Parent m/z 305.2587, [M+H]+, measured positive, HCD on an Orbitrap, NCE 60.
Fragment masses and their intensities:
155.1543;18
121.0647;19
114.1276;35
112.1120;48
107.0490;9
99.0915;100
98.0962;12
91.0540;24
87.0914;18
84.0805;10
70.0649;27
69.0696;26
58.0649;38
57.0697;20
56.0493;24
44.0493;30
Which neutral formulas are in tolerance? C19H32N2O (-0.1 ppm), C16H33FN2O2 (-3.9 ppm), C12H29FN8 (+4.9 ppm)
Top-ranked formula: C19H32N2O
Assign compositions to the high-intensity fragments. 114.1276 C7H16N+, 112.1120 C7H14N+, 99.0915 C5H11N2+, 58.0649 C3H8N+, 44.0493 C2H6N+
What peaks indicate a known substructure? 57.0697 = butyl cation
Canonical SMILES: CC(C)(C)c1ccccc1OCCCCCN1CCNCC1
Name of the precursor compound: 2-tert-butylphenyl 5-(1-piperazinyl)pentyl ether
